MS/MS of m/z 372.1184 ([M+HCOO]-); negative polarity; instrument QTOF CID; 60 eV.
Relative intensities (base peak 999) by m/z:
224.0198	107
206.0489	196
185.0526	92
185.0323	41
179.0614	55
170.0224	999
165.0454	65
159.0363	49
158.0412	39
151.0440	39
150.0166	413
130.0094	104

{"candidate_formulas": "C15H16F3N3O2 (+2.2 ppm), C14H21ClF3NO2 (-3.3 ppm), C9H19ClFN7O3 (-6.1 ppm), C10H14F5N7 (-8.8 ppm); 51 CHNOPSFCl formulas within 10 ppm", "formula": "C15H16F3N3O2", "groups": "amide; alcohol; aniline nitrogen; nitrile; benzene ring; piperidine; trifluoromethyl", "smiles": "N#Cc1cc(N2CCCC(O)(CC(N)=O)C2)ccc1C(F)(F)F", "name": "2-{1-[3-cyano-4-(trifluoromethyl)phenyl]-3-hydroxypiperidin-3-yl}acetamide"}
